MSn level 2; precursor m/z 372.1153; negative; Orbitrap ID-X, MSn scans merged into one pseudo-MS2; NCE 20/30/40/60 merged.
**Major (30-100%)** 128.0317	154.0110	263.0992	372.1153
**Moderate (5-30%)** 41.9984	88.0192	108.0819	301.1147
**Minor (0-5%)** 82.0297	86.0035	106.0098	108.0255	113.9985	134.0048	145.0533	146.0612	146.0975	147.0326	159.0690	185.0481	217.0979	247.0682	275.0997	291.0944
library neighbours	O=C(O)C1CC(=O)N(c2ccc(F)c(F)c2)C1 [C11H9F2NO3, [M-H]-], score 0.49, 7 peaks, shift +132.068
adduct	[M-H]-
candidate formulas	C16H21ClF5NO (-1.6 ppm), C15H16FN9S (-2.0 ppm), C19H17F2N3O3 (-3.3 ppm), C17H25ClNO4P (+4.3 ppm); 50 CHNOPSFCl formulas within 5 ppm
formula	C19H17F2N3O3
groups	amide, ketone, benzene ring, aryl fluoride, alkyne
smiles	C#CCNC(=O)C(=O)c1c(C)c(C(=O)Nc2ccc(F)c(F)c2)n(C)c1C
name	GLP-26
